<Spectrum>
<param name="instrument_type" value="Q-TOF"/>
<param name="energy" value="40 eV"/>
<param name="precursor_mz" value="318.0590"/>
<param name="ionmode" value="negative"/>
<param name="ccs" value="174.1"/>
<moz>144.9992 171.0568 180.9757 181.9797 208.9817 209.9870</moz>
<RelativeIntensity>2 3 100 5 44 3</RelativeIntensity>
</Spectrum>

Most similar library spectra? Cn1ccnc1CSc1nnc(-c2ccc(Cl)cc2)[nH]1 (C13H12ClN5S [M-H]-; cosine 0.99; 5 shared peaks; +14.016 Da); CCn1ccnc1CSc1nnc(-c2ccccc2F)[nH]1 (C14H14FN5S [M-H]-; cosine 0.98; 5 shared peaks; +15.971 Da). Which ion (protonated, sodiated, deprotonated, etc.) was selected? [M-H]-. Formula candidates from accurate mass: C14H14ClN5S (+1.4 ppm), C10H15FN5O2PS (-1.7 ppm), C11H21Cl2FNO2P (-2.6 ppm); 72 CHNOPSFCl formulas within 10 ppm. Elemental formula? C14H14ClN5S. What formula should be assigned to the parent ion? C14H13ClN5S-. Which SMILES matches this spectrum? CCn1ccnc1CSc1nnc(-c2ccc(Cl)cc2)[nH]1.
